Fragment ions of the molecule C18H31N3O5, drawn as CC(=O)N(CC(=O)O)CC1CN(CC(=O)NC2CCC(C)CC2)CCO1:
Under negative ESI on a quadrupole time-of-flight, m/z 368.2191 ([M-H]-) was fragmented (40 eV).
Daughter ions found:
#1 326.208 | 100 C16H28N3O4-
#2 282.219 | 6 C15H28N3O2-
#3 264.208 | 5 C15H26N3O-
#4 221.166 | 17 C13H21N2O-
#5 213.161 | 15 C11H21N2O2-
#6 209.166 | 35 C12H21N2O-
#7 195.151 | 13 C11H19N2O-
#8 193.134 | 2 C11H17N2O-
#9 181.135 | 9 C10H17N2O-
#10 154.123 | 11 C9H16NO-
#11 98.060 | 2 C5H8NO-
#12 72.045 | 10 C3H6NO-
Ion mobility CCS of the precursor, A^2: 189.4
